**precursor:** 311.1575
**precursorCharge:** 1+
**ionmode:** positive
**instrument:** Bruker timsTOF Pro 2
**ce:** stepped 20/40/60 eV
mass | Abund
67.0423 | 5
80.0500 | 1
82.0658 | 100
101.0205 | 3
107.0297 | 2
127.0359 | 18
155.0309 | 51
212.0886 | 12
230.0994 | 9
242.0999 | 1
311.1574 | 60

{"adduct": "[M+H]+", "formula": "C16H20F2N2O2", "groups": "amide, secondary amine, benzene ring, morpholine, pyrrolidine, aryl fluoride", "smiles": "Cc1cc(F)c(C(=O)N2CC(C)OC3(CCNC3)C2)cc1F"}
